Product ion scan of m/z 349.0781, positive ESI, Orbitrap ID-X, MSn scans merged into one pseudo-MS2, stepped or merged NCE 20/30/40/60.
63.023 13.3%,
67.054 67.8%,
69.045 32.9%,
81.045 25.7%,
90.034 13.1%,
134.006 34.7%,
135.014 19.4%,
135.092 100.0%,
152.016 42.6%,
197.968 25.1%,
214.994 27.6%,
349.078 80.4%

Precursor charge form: [M+H]+. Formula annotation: C15H16N4O2S2. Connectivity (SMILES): O=S(=O)(NC1CC(Cn2cccn2)C1)c1cnc2ccsc2c1.
